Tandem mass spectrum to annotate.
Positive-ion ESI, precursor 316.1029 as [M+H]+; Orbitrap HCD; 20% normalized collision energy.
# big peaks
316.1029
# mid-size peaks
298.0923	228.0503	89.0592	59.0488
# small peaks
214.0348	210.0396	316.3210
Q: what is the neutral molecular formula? C13H17NO8. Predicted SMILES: COC(=O)c1c(OC)c(=O)c(C(=O)O)cn1CC(OC)OC.
